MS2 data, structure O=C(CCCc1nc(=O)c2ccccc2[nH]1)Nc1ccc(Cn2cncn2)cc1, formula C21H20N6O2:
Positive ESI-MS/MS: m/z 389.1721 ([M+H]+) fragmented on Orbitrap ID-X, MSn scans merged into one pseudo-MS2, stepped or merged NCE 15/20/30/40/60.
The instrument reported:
high: m/z 187.087 [C11H11N2O+]; 106.065 [C7H8N+]; 215.082 [C12H11N2O2+]
mid: m/z 77.038 [C6H5+]; 55.018 [C3H3O+]; 79.054 [C6H7+]; 68.049 [C4H6N+]; 95.049
